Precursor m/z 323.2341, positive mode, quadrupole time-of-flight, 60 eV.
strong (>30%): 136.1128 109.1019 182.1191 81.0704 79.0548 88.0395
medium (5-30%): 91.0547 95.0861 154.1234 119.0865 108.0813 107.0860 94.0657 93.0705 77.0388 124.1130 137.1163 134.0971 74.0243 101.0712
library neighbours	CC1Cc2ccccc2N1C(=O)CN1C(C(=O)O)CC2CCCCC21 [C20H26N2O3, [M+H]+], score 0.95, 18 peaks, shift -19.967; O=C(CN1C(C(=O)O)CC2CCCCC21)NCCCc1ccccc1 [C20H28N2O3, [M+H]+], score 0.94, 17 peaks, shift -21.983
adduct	[M+H]+
candidate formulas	C11H30N8OS (+1.5 ppm), C18H30N2O3 (+3.7 ppm), C16H27FN6 (-4.0 ppm), C15H34N2O3S (-6.8 ppm); 16 CHNOPSFCl formulas within 10 ppm
formula	C18H30N2O3
rdbe	5
smiles	O=C(CN1C(C(=O)O)CC2CCCCC21)NC1CCCCCC1
